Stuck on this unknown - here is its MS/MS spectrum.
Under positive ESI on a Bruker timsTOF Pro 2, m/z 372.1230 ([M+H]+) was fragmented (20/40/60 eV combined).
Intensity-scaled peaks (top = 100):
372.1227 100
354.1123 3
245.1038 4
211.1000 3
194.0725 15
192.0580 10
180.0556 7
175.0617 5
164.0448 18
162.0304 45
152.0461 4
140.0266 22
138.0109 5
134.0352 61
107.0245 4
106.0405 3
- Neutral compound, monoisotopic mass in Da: 371.1149
- What's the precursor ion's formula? C18H19ClN5O2+
- Main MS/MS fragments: 162.0304 C7H4N3O2+, 140.0266 C7H7ClN+, 134.0352 C6H4N3O+
- Annotate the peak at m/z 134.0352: C6H4N3O+
- Neutral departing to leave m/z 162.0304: C11H15ClN2
- What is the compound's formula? C18H18ClN5O2
- RDB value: 12
- Which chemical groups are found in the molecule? amide; aniline nitrogen; benzene ring; pyridine; pyrrolidine; imidazole; aryl chloride
- Give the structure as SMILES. O=C(NCC1CCN(c2ccccc2Cl)C1)c1ccc2[nH]c(=O)[nH]c2n1
